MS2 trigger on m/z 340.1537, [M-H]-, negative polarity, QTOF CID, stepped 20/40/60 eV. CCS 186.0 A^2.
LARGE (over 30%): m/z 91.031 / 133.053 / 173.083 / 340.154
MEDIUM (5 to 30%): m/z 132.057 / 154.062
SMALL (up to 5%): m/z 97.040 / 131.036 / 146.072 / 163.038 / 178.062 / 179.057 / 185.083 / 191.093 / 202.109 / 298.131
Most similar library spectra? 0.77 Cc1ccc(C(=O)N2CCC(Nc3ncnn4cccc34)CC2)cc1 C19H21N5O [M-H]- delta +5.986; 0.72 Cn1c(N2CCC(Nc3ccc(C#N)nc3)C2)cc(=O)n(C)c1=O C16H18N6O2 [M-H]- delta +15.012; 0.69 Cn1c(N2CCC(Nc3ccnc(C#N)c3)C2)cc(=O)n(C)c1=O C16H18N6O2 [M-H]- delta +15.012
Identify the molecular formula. C16H19N7O2
Give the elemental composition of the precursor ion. C16H18N7O2-
Proposed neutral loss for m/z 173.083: C7H9N3O2
What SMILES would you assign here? Cn1c(N2CCC(Nc3ncnn4cccc34)C2)cc(=O)n(C)c1=O
